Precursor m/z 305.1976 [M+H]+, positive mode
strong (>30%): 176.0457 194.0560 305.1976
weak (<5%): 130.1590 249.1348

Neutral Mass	304.1899
Formula	C16H24N4O2
Precursor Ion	C16H25N4O2+
Groups	amide, pyrazole
Smiles	Cc1nn2cc[nH]c(=O)c2c1C(=O)N(CC(C)C)CC(C)C
Instrument	Orbitrap ID-X
Collision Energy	NCE 15
